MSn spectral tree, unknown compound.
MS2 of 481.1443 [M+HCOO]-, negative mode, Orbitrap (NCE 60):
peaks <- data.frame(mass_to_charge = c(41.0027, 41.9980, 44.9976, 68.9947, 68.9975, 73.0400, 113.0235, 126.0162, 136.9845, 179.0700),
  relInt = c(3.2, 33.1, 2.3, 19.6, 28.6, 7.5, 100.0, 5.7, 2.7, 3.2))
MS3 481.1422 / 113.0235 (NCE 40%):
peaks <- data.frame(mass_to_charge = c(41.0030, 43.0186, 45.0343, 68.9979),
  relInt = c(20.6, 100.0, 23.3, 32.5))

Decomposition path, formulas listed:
C19H24F3N2O9-, minus C14H19F3N2O6 gives C5H5O3-
- Assigned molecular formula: C18H23F3N2O7
- Compound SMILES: N1C(=O)N(C)C(O)(C(F)(F)F)C(C(=O)OCC)C1c1cc(OC)c(OC)c(OC)c1
